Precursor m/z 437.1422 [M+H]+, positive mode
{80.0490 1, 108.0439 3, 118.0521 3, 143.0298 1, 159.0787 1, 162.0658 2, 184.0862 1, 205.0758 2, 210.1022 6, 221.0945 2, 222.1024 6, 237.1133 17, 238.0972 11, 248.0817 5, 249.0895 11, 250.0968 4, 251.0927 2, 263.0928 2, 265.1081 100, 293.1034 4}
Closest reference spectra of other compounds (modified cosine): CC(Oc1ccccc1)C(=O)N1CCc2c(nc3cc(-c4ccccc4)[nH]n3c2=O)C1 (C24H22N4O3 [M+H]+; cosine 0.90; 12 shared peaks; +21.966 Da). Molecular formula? C23H18F2N4O3. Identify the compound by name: 6-[2-(3,4-difluorophenoxy)acetyl]-2-phenyl-5,6,7,8-tetrahydropyrazolo[1,5-a]pyrido[3,4-d]pyrimidin-9(1H)-one. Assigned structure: O=C(COc1ccc(F)c(F)c1)N1CCc2c(nc3cc(-c4ccccc4)[nH]n3c2=O)C1. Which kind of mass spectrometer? Orbitrap ID-X. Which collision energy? NCE 60.
